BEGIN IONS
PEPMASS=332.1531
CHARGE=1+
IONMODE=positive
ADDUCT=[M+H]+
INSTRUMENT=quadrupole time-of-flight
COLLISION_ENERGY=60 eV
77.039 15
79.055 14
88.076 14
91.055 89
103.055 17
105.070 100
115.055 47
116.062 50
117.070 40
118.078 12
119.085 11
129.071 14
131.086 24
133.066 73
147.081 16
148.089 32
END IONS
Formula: C15H25NO5S
Groups: alcohol, methoxy, sulfonamide, benzene ring
Smiles: COc1cc(C)c(S(=O)(=O)N(CCO)CCO)cc1C(C)C
